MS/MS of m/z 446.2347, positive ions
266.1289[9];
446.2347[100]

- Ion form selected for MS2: [M+H]+
- Possible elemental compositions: C26H28FN5O (-0.8 ppm), C23H37F2NOS2 (-2.3 ppm), C28H32ClN3 (-2.4 ppm); 52 CHNOPSFCl formulas within 5 ppm
- Write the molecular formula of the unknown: C26H28FN5O
- Ion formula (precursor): C26H29FN5O+
- Anyone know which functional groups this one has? amide; aniline nitrogen; benzene ring; piperidine; piperazine; aryl fluoride
- SMILES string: O=C(C1CCN(c2ccc(-c3ccccc3)nn2)CC1)N1CCN(c2ccccc2F)CC1
- Which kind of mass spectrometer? Orbitrap ID-X
- Which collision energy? NCE 20%
